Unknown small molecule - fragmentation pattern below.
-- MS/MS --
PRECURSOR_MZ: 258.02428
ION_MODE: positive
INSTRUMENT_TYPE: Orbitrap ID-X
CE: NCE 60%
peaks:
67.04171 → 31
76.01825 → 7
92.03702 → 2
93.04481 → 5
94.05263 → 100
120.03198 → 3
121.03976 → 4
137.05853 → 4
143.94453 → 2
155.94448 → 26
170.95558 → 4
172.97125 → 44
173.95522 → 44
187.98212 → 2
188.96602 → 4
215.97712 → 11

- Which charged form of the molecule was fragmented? [M+H]+
- Give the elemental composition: C9H12BrN3O
- What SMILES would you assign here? CC(C)NC(=O)c1cc(N)ncc1Br
